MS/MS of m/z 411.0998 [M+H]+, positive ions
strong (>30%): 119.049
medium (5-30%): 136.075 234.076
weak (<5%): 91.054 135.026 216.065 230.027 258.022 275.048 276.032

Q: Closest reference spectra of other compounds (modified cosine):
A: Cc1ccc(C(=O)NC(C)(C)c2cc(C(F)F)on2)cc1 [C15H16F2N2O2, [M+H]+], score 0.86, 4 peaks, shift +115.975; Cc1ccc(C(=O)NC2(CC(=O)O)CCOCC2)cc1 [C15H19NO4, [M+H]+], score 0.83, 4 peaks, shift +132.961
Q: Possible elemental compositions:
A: C15H29Cl2FO3S2 (+1.5 ppm), C25H10N6O (+2.2 ppm), C13H19F5N2O5S (-2.3 ppm), C21H18N2O5S (-2.7 ppm), C14H23F4O5PS (-3.6 ppm); 127 CHNOPSFCl formulas within 5 ppm
Q: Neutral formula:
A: C21H18N2O5S
Q: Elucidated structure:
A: COc1ccc(-c2ccc(C(=O)O)o2)c(NC(=S)NC(=O)c2ccccc2C)c1
Q: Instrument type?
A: Orbitrap ID-X
Q: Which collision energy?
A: NCE 20
